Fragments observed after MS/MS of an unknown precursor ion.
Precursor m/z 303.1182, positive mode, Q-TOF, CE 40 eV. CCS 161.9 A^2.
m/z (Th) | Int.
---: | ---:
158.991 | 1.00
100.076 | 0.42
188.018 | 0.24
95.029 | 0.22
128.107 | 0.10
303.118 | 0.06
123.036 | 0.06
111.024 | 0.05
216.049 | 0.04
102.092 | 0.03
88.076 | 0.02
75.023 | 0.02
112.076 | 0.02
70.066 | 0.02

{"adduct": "[M+H]+", "formula": "C13H19FN2O3S", "smiles": "O=S(=O)(NCCCN1CCOCC1)c1ccccc1F"}
